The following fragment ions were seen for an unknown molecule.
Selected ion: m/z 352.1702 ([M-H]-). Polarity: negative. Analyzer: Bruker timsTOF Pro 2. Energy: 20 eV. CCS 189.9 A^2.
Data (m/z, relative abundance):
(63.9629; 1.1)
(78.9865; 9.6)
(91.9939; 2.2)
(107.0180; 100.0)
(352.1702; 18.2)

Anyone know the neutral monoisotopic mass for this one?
353.1773
Parent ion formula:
C17H26N3O3S-
Identify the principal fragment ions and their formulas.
107.0180 C3H7O2S-; 78.9865 CH3O2S-
Calculated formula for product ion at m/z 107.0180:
C3H7O2S-
Which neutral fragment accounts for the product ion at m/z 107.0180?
C14H19N3O
Elemental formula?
C17H27N3O3S
Unsaturation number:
6
Substructures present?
amide; sulfone; tertiary amine; aniline nitrogen; benzene ring; piperazine
Propose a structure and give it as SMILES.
CC(CN1CCN(c2ccccc2)CC1)NC(=O)C(C)S(C)(=O)=O
